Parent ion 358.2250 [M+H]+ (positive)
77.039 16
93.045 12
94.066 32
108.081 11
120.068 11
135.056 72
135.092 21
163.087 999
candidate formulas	C14H30F3N5S (+0.9 ppm), C19H27N5O2 (+3.5 ppm), C13H32FN5O3S (-9.1 ppm); 28 CHNOPSFCl formulas within 10 ppm
formula	C19H27N5O2
fragments	163.087 C9H11N2O+, 135.056 C7H7N2O+, 94.066 C6H8N+
smiles	c12c(C(=O)N3CCCC(c4nnc(CC)o4)C3C)nn(C)c1CCCC2
instrument	Bruker timsTOF Pro 2
collision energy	60 eV
ccs	189.6
